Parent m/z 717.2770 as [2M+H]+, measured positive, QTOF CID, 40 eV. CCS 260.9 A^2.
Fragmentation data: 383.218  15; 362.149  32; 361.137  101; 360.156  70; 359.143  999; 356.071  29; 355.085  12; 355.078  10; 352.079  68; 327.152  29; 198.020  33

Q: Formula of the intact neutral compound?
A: C19H22N2O3S
Q: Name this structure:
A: N-methyl-4-[3-(propan-2-yl)-2,3-dihydro-1H-indole-1-carbonyl]benzene-1-sulfonamide
Q: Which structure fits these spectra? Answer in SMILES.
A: CNS(=O)(=O)c1ccc(C(=O)N2CC(C(C)C)c3ccccc32)cc1
